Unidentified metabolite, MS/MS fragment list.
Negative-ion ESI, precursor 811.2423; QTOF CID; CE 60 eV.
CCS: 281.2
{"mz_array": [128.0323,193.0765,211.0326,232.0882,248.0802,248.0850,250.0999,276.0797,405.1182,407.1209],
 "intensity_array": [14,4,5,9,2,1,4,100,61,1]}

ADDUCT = [2M-H]-
NEUTRAL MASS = 406.1241
FORMULA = C22H16F2N4O2
SMILES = O=C(CNC(=O)c1ccc(-n2cnc3ccccc32)cc1)Nc1ccc(F)c(F)c1
